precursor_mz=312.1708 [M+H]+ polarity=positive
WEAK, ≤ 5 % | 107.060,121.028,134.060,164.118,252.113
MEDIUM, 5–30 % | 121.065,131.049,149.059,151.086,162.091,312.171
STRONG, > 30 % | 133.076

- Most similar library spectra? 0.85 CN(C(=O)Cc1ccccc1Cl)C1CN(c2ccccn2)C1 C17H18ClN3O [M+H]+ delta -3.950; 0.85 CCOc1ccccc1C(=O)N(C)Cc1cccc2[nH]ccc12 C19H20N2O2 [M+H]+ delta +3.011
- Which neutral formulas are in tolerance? C10H23ClFN7O (-0.5 ppm), C18H21N3O2 (+0.5 ppm), C15H25ClF3N (+2.4 ppm), C13H24F3N3S (-2.5 ppm), C15H22FN3O3 (-3.2 ppm); 13 CHNOPSFCl formulas within 5 ppm
- Candidate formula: C18H21N3O2
- Major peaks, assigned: 162.091 C10H12NO+, 149.059 C9H9O2+, 134.060 C8H8NO+, 133.076 C8H9N2+, 131.049 C9H7O+, 121.065 C8H9O+, 121.028 C7H5O2+, 107.060 C6H7N2+
- Suggested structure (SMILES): c1(C(=O)N(C)C2CN(c3ccccn3)C2)ccccc1OCC
- Instrument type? Orbitrap ID-X
- Which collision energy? NCE 45
